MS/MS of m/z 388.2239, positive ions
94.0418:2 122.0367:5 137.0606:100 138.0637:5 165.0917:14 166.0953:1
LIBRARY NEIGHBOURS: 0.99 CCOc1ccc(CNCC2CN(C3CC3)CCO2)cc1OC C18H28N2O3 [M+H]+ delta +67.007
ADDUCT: [M+H]+
NEUTRAL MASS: 387.2158
CANDIDATE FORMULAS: C21H29N3O4 (+2.1 ppm), C16H35F2N3OS2 (-6.0 ppm), C26H29NO2 (-8.3 ppm), C13H30FN5O7 (+9.5 ppm); 55 CHNOPSFCl formulas within 10 ppm
FORMULA: C21H29N3O4
GROUPS: methoxy, tertiary amine, benzene ring, piperidine
SMILES: CCOc1ccc(CN2CCC(OC)(c3nc(C4CC4)no3)CC2)cc1OC
INSTRUMENT: Bruker timsTOF Pro 2
COLLISION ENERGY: 40 eV
CCS: 204.5
